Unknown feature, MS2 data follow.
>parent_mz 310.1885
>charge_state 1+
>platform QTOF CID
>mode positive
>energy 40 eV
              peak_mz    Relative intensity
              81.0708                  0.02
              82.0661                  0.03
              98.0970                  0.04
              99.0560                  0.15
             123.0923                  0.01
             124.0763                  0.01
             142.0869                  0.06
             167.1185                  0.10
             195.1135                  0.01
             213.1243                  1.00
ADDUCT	[M+H]+
FORMULA	C14H23N5O3
SMILES	CCc1nncn1CCNC(=O)N1CCC(C)(C(=O)O)CC1
